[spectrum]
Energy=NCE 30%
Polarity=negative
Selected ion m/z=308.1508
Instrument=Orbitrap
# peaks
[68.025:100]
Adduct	[M-H]-
Candidate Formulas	C17H27NS2 (-1.3 ppm), C16H23NO5 (+1.5 ppm), C17H19N5O (-2.9 ppm); 11 CHNOPSFCl formulas within 5 ppm
Formula	C17H19N5O
Smiles	Cc1ccc(C)n1CC(=O)Nc1ccc(Cn2cncn2)cc1
